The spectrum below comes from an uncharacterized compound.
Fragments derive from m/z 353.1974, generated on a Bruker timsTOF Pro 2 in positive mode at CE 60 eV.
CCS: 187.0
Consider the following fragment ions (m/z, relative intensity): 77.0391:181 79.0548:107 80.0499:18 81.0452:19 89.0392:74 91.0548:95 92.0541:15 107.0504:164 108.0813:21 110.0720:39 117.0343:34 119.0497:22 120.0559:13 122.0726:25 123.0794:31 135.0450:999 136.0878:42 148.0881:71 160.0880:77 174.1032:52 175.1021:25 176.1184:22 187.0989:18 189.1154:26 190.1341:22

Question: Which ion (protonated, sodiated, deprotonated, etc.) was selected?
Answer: [M+H]+
Question: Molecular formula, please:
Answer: C20H24N4O2
Question: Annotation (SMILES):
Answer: C1C(C2CC2)C(c2nc(C3CC3)n[nH]2)CN1Cc1cccc(C(=O)O)c1
